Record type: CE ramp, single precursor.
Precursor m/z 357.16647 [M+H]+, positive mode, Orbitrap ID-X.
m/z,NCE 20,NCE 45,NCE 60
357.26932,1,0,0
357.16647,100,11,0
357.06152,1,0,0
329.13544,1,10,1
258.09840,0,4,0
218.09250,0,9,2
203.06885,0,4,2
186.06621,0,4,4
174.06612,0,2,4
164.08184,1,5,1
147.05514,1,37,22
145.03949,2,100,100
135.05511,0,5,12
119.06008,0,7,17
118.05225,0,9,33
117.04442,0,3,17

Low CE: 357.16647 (C17H21N6O3+) most intense. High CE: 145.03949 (C8H5N2O+) most intense.
formula	C17H20N6O3
smiles	CCn1c(C2CC(OC)CN2C(=O)c2ccc3nccn3c2)n[nH]c1=O
